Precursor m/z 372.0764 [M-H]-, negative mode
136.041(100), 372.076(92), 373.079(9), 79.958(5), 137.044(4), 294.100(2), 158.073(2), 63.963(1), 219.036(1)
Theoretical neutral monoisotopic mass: 373.0845
Which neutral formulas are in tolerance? C14H17FN3O6P (-0.6 ppm), C12H20FNO9S (-1.6 ppm), C16H15N5O4S (-2.1 ppm), C9H21ClN7O3PS (-4.3 ppm); 133 CHNOPSFCl formulas within 10 ppm
Formula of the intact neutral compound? C16H15N5O4S
Tentative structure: O=[N+]([O-])c1ccc(CS(=O)(=O)NCc2ccc(-n3cccn3)nc2)cc1
Instrument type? Bruker timsTOF Pro 2
Energy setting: stepped 20/40/60 eV
Collision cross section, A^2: 189.5
